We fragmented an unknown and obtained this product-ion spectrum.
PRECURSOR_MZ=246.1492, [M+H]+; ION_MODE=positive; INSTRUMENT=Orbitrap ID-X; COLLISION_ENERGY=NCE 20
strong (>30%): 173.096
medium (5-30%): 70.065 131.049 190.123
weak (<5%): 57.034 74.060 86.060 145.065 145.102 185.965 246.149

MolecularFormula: C15H19NO2. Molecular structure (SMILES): CCC(=O)NCC1CC1c1cccc2c1CCO2. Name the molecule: Tasimelteon.
